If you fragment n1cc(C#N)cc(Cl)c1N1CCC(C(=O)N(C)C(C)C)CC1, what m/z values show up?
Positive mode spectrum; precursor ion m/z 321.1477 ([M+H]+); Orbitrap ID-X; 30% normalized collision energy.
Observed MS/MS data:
MZ & intensity & assignment \\
74.0964 & 40 & C4H12N+ \\
126.0913 & 3 & C7H12NO+ \\
166.0169 & 83 & C7H5ClN3+ \\
168.1385 & 6 & C10H18NO+ \\
220.0639 & 51 & C11H11ClN3+ \\
248.0589 & 100 & C12H11ClN3O+ \\
321.1478 & 5 & C16H22ClN4O+ \\
